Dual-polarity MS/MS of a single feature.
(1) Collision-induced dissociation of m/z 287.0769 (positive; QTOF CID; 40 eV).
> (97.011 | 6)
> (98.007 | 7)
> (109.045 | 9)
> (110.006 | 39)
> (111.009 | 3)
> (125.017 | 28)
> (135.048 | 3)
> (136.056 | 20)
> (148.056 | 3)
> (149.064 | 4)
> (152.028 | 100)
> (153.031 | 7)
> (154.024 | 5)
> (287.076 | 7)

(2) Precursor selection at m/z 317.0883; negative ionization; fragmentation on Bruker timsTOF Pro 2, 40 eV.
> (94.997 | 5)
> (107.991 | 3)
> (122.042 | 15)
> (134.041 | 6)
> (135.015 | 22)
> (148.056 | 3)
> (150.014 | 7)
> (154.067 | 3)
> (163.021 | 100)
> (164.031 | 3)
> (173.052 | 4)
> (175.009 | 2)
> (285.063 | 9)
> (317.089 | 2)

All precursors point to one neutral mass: 318.0958 from 287.0769 as [M+H-CH3OH]+, 318.0956 from 317.0883 as [M-H]-.
Identify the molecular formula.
C15H15FN4OS
Fragment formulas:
from the [M-H]- precursor, 285.063 C14H10FN4S-; 150.014 C6H4N3S-; 148.056 C9H7FN-; 134.041 C8H5FN-; 122.042 C7H5FN-
Resolved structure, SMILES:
COCc1cc(F)ccc1NCc1nc(-c2cccs2)n[nH]1
